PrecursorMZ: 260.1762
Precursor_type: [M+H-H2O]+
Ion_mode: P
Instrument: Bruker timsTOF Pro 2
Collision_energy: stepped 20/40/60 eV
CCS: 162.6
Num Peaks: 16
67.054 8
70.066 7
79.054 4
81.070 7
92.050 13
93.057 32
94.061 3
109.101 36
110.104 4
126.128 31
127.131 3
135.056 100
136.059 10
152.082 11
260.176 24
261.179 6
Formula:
C15H23N3O2
Connectivity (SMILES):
CC(C)C(O)C1(CNC(=O)NCc2cccnc2)CC1
